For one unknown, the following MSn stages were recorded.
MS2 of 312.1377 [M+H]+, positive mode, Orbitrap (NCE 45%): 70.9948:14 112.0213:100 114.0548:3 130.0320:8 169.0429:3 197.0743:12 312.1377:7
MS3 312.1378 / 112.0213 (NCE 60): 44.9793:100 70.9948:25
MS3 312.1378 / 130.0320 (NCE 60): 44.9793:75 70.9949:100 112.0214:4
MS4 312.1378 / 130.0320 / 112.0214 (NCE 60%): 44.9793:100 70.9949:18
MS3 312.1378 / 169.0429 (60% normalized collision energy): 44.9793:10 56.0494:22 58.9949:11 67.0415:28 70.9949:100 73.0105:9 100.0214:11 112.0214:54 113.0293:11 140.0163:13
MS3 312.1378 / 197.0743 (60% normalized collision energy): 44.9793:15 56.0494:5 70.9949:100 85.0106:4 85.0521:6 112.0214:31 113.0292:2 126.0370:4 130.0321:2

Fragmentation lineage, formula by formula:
C14H22N3O3S+, minus C9H16N2O3 gives C5H6NS+
C14H22N3O3S+, minus C7H13NO2 gives C7H9N2OS+
C14H22N3O3S+, minus C5H9NO2 gives C9H13N2OS+
Formula: C14H21N3O3S
Smiles: Cc1nc(CN2CCOC(C(=O)N3CCOCC3)C2)cs1
Name: 4-[(2-methyl-1,3-thiazol-4-yl)methyl]-2-(morpholine-4-carbonyl)morpholine
